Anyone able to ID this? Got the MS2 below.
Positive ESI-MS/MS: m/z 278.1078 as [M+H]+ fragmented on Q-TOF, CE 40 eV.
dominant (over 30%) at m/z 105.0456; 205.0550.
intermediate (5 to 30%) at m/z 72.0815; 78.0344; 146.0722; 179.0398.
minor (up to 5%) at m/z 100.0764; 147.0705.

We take [M+H]+, so the intact neutral weighs 278.1078 - 1.0073 = 277.1005 Da.
25 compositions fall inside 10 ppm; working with C12H15N5OS (+2.9 ppm; RDBE 8).
Which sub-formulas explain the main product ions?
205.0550 C9H9N4S+, loss of C3H7NO
179.0398 C7H7N4S+, loss of C5H9NO
100.0764 C5H10NO+, loss of C7H6N4S
78.0344 C5H4N+, loss of C7H12N4OS
72.0815 C4H10N+, loss of C8H6N4OS
Cleaved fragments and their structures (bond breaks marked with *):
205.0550 *C(C)Sc1n[nH]c(-c2ccccn2)n1
179.0398 *Sc1n[nH]c(-c2ccccn2)n1
100.0764 *C(C)C(=O)N(C)C
78.0344 *c1ccccn1
Conclusion: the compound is CC(Sc1n[nH]c(-c2ccccn2)n1)C(=O)N(C)C, formula C12H15N5OS.
